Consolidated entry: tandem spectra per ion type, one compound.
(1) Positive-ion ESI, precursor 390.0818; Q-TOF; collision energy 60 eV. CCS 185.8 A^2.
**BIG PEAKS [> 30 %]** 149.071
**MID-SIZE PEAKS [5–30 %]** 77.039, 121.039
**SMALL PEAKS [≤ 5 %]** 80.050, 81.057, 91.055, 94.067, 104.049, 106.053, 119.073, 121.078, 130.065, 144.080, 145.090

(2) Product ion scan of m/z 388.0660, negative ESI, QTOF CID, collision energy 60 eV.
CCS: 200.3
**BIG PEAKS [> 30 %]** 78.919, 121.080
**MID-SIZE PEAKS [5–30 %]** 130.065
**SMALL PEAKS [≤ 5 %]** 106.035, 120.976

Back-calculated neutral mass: 389.0745 from 390.0818 as [M+H]+; 389.0733 from 388.0660 as [M-H]-.
Formula: C18H20BrN3O2
Fragments: from the [M-H]- precursor, 130.065 C9H8N-; 78.919 Br-
Name: 3-[2-(3-bromophenyl)morpholine-4-carbonyl]-4,5,6,7-tetrahydro-2H-indazole
Smiles: O=C(c1[nH]nc2c1CCCC2)N1CCOC(c2cccc(Br)c2)C1
